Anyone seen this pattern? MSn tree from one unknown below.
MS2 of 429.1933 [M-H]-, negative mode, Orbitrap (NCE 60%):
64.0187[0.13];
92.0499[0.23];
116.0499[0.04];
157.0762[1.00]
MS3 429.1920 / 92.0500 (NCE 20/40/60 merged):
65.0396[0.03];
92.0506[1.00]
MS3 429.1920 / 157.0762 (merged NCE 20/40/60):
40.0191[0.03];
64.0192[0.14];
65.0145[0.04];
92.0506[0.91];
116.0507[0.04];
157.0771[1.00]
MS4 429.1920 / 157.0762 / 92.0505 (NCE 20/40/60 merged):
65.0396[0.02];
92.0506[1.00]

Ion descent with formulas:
C25H25N4O3-, minus C15H16N2O3 gives C10H9N2-
1. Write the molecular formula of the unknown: C25H26N4O3
2. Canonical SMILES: Cc1c(C(O)=C2C(=O)C(=O)N(CCN(C)C)C2c2ccccc2)cnn1-c1ccccc1
